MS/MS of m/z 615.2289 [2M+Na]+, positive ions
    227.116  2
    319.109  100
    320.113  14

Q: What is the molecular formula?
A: C14H20N2O3S
Q: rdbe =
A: 6
Q: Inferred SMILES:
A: Cc1ccccc1CN(C)C(=O)CN1CCCS1(=O)=O
Q: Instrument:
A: Bruker timsTOF Pro 2
Q: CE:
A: stepped 20/40/60 eV
Q: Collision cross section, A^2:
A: 236.6
